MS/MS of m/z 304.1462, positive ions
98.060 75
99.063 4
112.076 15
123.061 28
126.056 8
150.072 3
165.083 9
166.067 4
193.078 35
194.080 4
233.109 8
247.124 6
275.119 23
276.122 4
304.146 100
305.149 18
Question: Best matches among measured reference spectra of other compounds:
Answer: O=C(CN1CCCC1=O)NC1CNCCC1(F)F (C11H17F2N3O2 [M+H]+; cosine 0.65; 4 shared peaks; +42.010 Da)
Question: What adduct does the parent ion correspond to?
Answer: [M+H]+
Question: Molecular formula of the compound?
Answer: C16H18FN3O2
Question: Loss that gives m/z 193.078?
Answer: C6H9NO
Question: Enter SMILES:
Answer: Cc1cccc(Cc2noc(C3(C)CCC(=O)NC3)n2)c1F
Question: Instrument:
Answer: Bruker timsTOF Pro 2
Question: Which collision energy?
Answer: 20 eV
Question: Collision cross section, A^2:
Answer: 167.3
